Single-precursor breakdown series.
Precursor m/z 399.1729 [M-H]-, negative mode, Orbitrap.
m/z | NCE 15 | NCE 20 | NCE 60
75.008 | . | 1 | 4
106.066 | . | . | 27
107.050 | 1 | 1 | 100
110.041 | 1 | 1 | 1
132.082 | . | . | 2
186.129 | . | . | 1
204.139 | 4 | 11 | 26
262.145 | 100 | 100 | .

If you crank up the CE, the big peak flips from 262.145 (C15H20NO3-) to 107.050 (C7H7O-).
Composition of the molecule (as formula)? C22H25FN2O4. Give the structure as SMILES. C(=O)(Nc1ccc(F)cc1)OC1CCCC(NC(=O)COc2cccc(C)c2)C1.
